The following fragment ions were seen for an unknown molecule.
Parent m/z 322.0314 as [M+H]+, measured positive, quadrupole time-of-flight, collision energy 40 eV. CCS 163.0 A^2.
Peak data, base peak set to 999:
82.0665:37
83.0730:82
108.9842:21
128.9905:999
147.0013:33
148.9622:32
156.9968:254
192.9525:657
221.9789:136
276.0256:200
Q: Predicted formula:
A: C12H13ClFNO4S
Q: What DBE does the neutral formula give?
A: 6
Q: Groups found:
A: carboxylic acid, sulfonamide, benzene ring, piperidine, aryl fluoride, aryl chloride
Q: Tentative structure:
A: O=C(O)C1CCCN(S(=O)(=O)c2cc(F)cc(Cl)c2)C1
